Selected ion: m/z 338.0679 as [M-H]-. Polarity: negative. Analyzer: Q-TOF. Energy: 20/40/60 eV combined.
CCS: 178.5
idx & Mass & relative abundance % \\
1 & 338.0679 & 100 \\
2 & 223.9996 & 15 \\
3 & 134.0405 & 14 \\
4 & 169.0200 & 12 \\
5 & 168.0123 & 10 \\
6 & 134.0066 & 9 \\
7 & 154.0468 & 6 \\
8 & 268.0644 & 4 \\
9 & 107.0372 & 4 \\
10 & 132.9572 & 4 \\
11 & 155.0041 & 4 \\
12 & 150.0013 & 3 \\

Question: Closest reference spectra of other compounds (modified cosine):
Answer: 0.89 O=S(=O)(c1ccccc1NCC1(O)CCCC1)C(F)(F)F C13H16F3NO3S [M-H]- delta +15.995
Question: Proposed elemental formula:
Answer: C13H16F3NO4S
Question: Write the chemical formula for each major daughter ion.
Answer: 268.0644 C12H14NO4S-, 223.9996 C7H5F3NO2S-, 169.0200 C7H7NO2S-, 168.0123 C7H6NO2S-, 134.0066 C7H4NS-
Question: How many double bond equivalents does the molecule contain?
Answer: 5
Question: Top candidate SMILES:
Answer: O=S(=O)(c1ccccc1NCC1(O)CCOCC1)C(F)(F)F
